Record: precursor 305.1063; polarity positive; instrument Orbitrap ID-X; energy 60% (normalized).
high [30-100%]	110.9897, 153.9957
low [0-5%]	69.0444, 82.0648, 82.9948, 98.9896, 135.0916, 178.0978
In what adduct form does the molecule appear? [M+H]+
Neutral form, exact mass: 304.0994
Which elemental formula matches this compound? C14H16N4O2S
Substructure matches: amide, piperidine, thiophene, imidazole
Proposed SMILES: NC(=O)c1ccc(C(=O)N2CCC(c3ncc[nH]3)CC2)s1
